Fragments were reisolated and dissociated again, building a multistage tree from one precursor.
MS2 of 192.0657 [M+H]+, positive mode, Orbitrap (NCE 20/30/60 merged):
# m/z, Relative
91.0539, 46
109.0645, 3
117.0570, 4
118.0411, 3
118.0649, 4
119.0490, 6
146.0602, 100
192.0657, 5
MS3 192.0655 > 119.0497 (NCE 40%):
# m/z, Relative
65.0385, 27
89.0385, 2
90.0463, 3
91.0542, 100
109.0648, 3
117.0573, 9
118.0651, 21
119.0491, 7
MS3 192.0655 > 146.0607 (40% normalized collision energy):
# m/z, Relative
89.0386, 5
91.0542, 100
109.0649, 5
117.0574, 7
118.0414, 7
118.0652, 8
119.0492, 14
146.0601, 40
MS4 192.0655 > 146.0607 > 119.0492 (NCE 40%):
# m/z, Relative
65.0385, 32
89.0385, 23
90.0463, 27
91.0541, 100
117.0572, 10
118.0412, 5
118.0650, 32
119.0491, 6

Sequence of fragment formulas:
C10H10NO3+ -(C2H3NO2)-> C8H7O+
C10H10NO3+ -(CH2O2)-> C9H8NO+ -(CHN)-> C8H7O+
Which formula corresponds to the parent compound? C10H9NO3. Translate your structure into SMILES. O=C(O)CN1Cc2ccccc2C1=O.
